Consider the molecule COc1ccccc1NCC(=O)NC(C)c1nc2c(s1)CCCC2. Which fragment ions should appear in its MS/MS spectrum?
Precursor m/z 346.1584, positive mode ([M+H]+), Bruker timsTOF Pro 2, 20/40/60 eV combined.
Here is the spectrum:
Strong [30-100%]:
166.0690
Medium [5-30%]:
79.0546 120.0448 121.0526 136.0762 138.0376 168.0660 346.1587
CCS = 184.1
